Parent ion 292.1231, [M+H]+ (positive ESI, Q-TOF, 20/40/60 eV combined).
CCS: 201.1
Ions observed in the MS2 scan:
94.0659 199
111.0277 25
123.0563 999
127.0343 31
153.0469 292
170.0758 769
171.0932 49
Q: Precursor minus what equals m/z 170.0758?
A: C6H6N2O
Q: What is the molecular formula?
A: C13H17N5OS
Q: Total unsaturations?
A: 8
Q: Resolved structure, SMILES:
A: CCc1[nH]ncc1C(=O)NC1CCc2nc(N)sc2C1
